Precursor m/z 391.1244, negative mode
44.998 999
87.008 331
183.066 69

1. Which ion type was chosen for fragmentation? [M+HCOO]-
2. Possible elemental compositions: C15H22O9 (-0.5 ppm), C15H21F2N2O3P (+1.2 ppm), C15H26Cl2F2O2 (-4.6 ppm); 39 CHNOPSFCl formulas within 5 ppm
3. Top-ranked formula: C15H22O9
4. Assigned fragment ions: 183.066 C9H11O4-, 87.008 C3H3O3-, 44.998 CHO2-
5. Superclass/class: Organooxygen compounds / Carbohydrates and carbohydrate conjugates
6. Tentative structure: COc1cc(COC2OC(CO)C(O)C(O)C2O)cc(OC)c1O
7. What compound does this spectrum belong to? 2-[(4-hydroxy-3,5-dimethoxyphenyl)methoxy]-6-(hydroxymethyl)oxane-3,4,5-triol
8. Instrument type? Orbitrap ID-X
9. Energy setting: NCE 20
